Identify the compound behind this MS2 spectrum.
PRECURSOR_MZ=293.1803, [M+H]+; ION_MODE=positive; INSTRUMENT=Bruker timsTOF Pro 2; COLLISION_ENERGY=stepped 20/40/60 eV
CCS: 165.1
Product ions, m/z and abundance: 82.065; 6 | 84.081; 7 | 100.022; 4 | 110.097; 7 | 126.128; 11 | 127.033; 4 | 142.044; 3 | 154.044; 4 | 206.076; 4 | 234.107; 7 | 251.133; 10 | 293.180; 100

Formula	C15H24N4S
Groups	tertiary amine; aniline nitrogen; pyrrolidine
Smiles	CC(C)N1C2CCC1CN(c1nc(C3CC3)ns1)CC2
Name	3-(3-cyclopropyl-1,2,4-thiadiazol-5-yl)-9-(propan-2-yl)-3,9-diazabicyclo[4.2.1]nonane
